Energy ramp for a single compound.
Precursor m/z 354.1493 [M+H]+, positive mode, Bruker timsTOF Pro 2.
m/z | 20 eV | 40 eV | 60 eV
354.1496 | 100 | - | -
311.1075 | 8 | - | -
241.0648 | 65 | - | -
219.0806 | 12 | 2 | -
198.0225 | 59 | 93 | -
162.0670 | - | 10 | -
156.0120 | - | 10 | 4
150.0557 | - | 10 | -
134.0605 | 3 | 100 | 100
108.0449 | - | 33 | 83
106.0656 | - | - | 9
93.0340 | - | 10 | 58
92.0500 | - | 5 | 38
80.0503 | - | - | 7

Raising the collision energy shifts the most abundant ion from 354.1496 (C16H24N3O4S+) to 134.0605 (C8H8NO+).
Question: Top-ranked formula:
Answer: C16H23N3O4S
Question: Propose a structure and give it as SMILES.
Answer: CC(=O)Nc1ccc(S(=O)(=O)N(C)CC(=O)N2CCCCC2)cc1
